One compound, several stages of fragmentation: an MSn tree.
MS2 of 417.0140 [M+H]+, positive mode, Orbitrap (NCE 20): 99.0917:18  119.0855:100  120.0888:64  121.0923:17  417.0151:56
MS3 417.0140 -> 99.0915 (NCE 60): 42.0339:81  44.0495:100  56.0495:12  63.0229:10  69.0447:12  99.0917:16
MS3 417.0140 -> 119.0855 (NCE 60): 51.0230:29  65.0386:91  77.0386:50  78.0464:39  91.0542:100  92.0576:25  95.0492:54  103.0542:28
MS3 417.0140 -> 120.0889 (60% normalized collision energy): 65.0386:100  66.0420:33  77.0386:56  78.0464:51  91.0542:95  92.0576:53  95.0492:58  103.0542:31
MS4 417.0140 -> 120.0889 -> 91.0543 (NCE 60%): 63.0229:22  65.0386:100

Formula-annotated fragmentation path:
C15H18IN2O2S+ -(C10H7IO2S)-> C5H11N2+
FORMULA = C15H17IN2O2S
CLASS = Naphthalene sulfonic acids and derivatives
NAME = ML-7
SMILES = O=S(=O)(c1cccc2c(I)cccc12)N1CCCNCC1
